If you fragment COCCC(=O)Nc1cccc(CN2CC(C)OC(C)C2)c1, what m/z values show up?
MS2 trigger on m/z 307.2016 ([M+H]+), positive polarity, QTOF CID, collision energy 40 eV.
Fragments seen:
strong (>30%): 91.0555 106.0662 120.0819 132.0816 134.0610 160.0768
medium (5-30%): 79.0558 85.0296 117.0583 118.0663 134.0974 142.0661 150.0924 162.0922 192.1028
